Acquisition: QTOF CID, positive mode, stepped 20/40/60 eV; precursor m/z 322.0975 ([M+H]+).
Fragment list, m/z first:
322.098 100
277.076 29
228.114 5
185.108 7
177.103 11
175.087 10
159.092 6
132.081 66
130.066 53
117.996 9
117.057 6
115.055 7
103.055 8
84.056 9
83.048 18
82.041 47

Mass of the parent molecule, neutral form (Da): 321.0896. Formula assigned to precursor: C13H16N5O3S+. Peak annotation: 277.076 C12H13N4O2S+, 177.103 C10H13N2O+, 132.081 C9H10N+, 130.066 C9H8N+, 82.041 C3H4N3+. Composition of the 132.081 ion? C9H10N+. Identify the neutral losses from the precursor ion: CH3NO (formamide (or NH3 + CO)) to 277.076. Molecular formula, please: C13H15N5O3S. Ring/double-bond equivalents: 9. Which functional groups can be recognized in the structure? amide; sulfonamide; benzene ring. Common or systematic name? (3S)-2-[(1-methyl-1H-1,2,3-triazol-5-yl)sulfonyl]-1,2,3,4-tetrahydroisoquinoline-3-carboxamide. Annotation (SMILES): Cn1nncc1S(=O)(=O)N1Cc2ccccc2CC1C(N)=O.
